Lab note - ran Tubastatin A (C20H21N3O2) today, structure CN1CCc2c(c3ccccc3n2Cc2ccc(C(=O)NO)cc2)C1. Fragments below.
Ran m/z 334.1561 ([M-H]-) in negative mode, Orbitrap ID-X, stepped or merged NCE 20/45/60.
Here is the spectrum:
57.9930: 15%
142.0660: 64%
149.0480: 17%
185.1082: 35%
334.1547: 100%
